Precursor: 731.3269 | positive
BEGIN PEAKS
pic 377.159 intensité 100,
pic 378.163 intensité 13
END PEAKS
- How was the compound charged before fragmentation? [2M+Na]+
- Monoisotopic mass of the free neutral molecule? 354.1692
- Molecular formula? C19H22N4O3
- Instrument: Bruker timsTOF Pro 2
- Collision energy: 20/40/60 eV combined
- Collision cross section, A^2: 261.0
